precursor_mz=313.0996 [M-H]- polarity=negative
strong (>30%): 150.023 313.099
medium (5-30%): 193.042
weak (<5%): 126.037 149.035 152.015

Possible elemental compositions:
C17H15FN2O3 (+0.7 ppm), C11H21Cl2FN4O (-2.4 ppm), C10H12F2N8O2 (+5.6 ppm), C12H24ClO5P (+6.0 ppm), C10H18N8S2 (-8.6 ppm); 54 CHNOPSFCl formulas within 10 ppm
MolecularFormula:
C17H15FN2O3
Precursor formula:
C17H14FN2O3-
Unsaturation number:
11
Write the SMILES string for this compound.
Oc1ccc(-c2noc(CC(O)Cc3ccccc3)n2)c(F)c1
Chemical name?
3-fluoro-4-[5-(2-hydroxy-3-phenylpropyl)-1,2,4-oxadiazol-3-yl]phenol
MS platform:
Bruker timsTOF Pro 2
Energy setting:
20 eV
Collision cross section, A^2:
179.3
